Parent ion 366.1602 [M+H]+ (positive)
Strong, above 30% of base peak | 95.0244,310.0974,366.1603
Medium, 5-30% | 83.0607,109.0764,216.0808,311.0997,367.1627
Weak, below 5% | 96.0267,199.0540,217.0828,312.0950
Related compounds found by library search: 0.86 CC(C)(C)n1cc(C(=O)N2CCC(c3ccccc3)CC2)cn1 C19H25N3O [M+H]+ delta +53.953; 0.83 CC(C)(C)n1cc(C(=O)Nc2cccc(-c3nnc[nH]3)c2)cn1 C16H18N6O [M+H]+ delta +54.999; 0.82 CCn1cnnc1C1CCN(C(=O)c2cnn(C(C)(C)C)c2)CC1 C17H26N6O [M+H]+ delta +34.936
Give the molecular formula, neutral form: C16H23N5O3S
Precursor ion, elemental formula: C16H24N5O3S+
Detected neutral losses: C4H8 (butene) to 310.0974
Please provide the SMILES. Cn1cc(C2CS(=O)(=O)CCN2C(=O)c2cnn(C(C)(C)C)c2)cn1
Which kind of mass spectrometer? Bruker timsTOF Pro 2
Energy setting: 20/40/60 eV combined
CCS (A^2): 196.6
